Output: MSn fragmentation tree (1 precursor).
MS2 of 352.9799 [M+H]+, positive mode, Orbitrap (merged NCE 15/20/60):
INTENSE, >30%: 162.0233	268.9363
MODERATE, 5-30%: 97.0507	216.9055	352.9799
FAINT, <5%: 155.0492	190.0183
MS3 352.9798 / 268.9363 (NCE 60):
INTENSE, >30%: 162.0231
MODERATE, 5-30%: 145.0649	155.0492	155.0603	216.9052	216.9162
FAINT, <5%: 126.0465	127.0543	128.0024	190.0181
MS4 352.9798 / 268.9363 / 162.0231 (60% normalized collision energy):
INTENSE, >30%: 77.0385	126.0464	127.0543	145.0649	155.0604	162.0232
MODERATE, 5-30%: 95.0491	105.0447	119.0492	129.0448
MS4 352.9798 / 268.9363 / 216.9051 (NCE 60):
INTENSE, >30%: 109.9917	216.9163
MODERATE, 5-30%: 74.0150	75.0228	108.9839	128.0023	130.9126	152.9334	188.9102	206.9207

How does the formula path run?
C13H11BrClN4O+, minus C2H4N4 gives C11H7BrClO+, minus CBrO gives C10H7Cl+
C13H11BrClN4O+, minus C2H4N4 gives C11H7BrClO+, minus C4H4 gives C7H3BrClO+
Formula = C13H10BrClN4O
Smiles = n1cnc(NCc2ccc(-c3ccc(Br)cc3Cl)o2)[nH]1
Name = N-{[5-(4-bromo-2-chlorophenyl)furan-2-yl]methyl}-1H-1,2,4-triazol-3-amine
